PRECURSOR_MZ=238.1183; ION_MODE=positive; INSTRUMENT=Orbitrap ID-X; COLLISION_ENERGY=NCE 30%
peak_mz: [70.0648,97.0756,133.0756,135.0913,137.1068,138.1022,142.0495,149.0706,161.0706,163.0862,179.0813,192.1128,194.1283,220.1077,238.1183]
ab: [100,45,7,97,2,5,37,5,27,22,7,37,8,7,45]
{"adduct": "[M+H]+", "formula": "C11H15N3O3", "name": "2-(1,5-dimethyl-1H-pyrazol-4-yl)-1-methyl-5-oxopyrrolidine-3-carboxylic acid", "smiles": "Cc1c(C2C(C(=O)O)CC(=O)N2C)cnn1C"}
